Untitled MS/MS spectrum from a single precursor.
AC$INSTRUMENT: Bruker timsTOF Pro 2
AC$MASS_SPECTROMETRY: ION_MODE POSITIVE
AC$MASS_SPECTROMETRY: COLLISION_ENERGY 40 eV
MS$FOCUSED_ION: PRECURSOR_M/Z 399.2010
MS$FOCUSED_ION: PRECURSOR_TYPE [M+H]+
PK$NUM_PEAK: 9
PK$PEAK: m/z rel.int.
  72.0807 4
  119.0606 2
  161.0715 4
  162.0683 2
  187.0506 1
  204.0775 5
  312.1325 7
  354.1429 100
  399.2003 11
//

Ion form [M+H]+; neutral M computed as 399.2010 - 1.0073 = 398.1937.
Formula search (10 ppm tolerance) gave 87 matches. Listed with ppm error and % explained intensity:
C12H25F3N10S +0.2 ppm, 100%
C19H25F3N4O2 +1.9 ppm, 100%
C17H22N10O2 +2.5 ppm, 100%
Fragment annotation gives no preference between C19H25F3N4O2 and C17H22N10O2; C19H25F3N4O2 is the formula (+1.9 ppm, RDBE 8).
Explaining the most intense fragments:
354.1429 C17H19F3N3O2+, loss of dimethylamine or ethylamine (C2H7N)
312.1325 C15H17F3N3O+, loss of C4H9NO
204.0775 C10H10N3O2+, loss of C9H16F3N
161.0715 C9H9N2O+, loss of C10H17F3N2O
72.0807 C4H10N+, loss of C15H16F3N3O2
Spectrum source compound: CN(C)CCn1c(=O)[nH]c2ccc(C(=O)NC3CCC(C(F)(F)F)CC3)cc21, C19H25F3N4O2.
